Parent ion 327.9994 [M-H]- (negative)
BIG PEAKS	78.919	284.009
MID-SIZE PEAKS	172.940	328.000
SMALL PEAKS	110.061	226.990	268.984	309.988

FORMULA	C13H13BrFNO3
SMILES	CN(Cc1cc(Br)ccc1F)C(=O)C1(C(=O)O)CC1
INSTRUMENT	Bruker timsTOF Pro 2
COLLISION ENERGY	20 eV
CCS	232.2
